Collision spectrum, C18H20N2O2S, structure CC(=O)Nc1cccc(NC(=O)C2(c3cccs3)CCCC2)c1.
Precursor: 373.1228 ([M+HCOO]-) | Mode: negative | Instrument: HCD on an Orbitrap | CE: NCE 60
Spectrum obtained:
high, above 30% of base peak | 133.040; 175.050
mid, 5-30% | 44.998
